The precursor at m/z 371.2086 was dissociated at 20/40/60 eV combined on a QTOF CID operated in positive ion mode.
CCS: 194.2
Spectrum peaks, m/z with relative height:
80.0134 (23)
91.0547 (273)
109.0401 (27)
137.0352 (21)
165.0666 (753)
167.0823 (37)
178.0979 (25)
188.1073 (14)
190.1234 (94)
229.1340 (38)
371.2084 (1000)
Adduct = [M+H]+
Candidate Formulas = C11H28FN8O3P (+2.0 ppm), C20H26N4O3 (+2.2 ppm), C11H31N8O2PS (-4.1 ppm); 56 CHNOPSFCl formulas within 10 ppm
Formula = C20H26N4O3
Fragments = 190.1234 C12H16NO+; 167.0823 C8H11N2O2+; 165.0666 C8H9N2O2+; 91.0547 C7H7+
Rdbe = 10
Groups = amide, tertiary amine, benzene ring, morpholine, pyrazole
Smiles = Cc1c(C(=O)NCC2CN(Cc3ccccc3)CCO2)nn2c1OCCC2
Name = N-[(4-benzylmorpholin-2-yl)methyl]-3-methyl-5H,6H,7H-pyrazolo[3,2-b][1,3]oxazine-2-carboxamide
